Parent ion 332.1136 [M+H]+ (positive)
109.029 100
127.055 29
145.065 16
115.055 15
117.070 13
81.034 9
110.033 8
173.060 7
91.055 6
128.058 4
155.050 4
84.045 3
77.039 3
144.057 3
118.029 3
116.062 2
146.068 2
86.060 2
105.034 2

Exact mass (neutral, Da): 331.1056. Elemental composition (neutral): C17H17NO6. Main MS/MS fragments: 173.060 C11H9O2+; 145.065 C10H9O+; 127.055 C10H7+; 109.029 C6H5O2+; 81.034 C5H5O+. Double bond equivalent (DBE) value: 10. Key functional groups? carboxylic acid, amide, benzene ring, morpholine, furan. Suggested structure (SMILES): c1coc(C(=O)N2CCOC(C(=O)O)C2)c1COc1ccccc1. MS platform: Bruker timsTOF Pro 2. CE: 60 eV. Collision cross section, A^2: 173.8.
